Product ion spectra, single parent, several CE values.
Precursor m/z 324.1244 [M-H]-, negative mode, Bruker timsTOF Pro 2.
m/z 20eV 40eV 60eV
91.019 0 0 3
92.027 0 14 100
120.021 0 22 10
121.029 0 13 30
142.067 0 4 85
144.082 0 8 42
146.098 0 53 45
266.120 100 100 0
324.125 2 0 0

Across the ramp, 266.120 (C17H16NO2-) is the base peak at the low end and 92.027 (C6H4O-) at the high end.
FORMULA	C19H19NO4
SMILES	Cc1cccc2c1CCCN2C(=O)c1ccc(OCC(=O)O)cc1
